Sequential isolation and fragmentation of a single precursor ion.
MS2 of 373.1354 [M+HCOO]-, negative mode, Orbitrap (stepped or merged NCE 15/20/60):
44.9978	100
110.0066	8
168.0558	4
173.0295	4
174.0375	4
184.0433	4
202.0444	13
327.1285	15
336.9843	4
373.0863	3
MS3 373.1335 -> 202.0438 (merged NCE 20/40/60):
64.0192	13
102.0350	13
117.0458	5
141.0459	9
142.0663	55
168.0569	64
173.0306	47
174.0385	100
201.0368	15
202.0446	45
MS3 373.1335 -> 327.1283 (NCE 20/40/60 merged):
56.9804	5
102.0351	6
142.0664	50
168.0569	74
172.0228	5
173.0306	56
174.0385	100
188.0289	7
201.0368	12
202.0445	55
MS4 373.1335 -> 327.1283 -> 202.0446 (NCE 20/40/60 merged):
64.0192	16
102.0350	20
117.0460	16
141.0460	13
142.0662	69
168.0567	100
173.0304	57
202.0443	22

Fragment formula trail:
C18H21N4O3S- -(C8H13NO3)-> C10H8N3S-
C18H21N4O3S- -(CH2O2)-> C17H19N4OS- -(C7H11NO)-> C10H8N3S-
1. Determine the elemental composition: C17H20N4OS
2. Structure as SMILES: O=C(CSc1ccc(-c2ccncc2)nn1)NC1CCCCC1
